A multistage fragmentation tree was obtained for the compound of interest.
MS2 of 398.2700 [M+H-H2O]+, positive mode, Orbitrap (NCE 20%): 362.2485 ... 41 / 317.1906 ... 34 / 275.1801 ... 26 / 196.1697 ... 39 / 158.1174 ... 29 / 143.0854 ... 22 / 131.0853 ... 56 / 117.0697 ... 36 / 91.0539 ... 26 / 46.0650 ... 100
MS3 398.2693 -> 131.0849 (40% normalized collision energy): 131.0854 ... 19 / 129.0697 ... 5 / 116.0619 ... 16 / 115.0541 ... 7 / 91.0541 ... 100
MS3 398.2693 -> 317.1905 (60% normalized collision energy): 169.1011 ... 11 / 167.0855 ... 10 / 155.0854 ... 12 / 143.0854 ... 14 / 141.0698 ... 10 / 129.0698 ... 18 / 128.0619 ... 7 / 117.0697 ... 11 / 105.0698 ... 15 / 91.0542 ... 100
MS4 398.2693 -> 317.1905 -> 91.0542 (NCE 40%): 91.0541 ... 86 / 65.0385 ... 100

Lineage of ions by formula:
C25H36NO3+ -(C15H25NO3)-> C10H11+
C25H36NO3+ -(C2H11NO2)-> C23H25O+ -(C16H18O)-> C7H7+
formula: C25H37NO4
class: Fatty Acyls / Eicosanoids
smiles: CCNC(=O)CCCC=CCC1C(O)CC(O)C1C=CC(O)CCc1ccccc1
name: Bimatoprost
